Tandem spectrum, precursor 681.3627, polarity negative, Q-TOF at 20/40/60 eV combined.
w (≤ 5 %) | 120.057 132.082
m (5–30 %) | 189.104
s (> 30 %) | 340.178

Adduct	[2M-H]-
Formula	C18H23N5O2
Smiles	Cc1nc(C2CC2)ccc1C(=O)N(C)CC1OCCC1c1ncn[nH]1
